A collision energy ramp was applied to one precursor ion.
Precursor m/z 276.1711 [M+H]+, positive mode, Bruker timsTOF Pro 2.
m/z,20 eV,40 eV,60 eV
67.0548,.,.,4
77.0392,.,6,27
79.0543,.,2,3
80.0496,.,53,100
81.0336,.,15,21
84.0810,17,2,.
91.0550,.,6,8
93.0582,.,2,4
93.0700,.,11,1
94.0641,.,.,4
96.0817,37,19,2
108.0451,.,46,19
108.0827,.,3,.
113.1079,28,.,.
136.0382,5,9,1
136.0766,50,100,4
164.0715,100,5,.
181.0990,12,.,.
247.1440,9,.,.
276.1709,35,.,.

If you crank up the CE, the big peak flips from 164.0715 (C9H10NO2+) to 80.0496 (C5H6N+).
{"formula": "C15H21N3O2", "smiles": "O(CC)c1cccc(CC(=O)NC2CC3(C2)CC3N)n1", "name": "N-{1-aminospiro[2.3]hexan-5-yl}-2-(6-ethoxypyridin-2-yl)acetamide"}
